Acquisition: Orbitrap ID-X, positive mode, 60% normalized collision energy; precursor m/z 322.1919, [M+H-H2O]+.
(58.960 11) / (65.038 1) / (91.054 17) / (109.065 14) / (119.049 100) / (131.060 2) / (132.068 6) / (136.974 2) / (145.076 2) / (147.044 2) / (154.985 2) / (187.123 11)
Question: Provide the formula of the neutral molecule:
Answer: C20H25N3O2
Question: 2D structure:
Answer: Cc1ccc(C(=O)NCCCCCC(=O)Nc2ccccc2N)cc1
